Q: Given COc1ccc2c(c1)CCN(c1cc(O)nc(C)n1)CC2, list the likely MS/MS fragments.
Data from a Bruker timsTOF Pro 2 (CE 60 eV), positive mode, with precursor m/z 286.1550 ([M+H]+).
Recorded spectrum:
m_z = [91.055, 103.055, 110.048, 115.055, 117.069, 121.066, 128.062, 131.052, 138.067, 145.064, 146.070]
h = [1000, 535, 380, 617, 594, 363, 447, 816, 718, 418, 741]
